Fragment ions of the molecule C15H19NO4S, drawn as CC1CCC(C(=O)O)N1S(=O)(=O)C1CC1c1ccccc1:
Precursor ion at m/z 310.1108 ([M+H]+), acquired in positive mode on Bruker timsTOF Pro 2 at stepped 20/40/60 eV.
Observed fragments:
91.0549 <34%> = C7H7+, 115.0548 <60%> = C9H7+, 117.0704 <100%> = C9H9+, 264.1055 <30%> = C14H18NO2S+
Collision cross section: 166.1
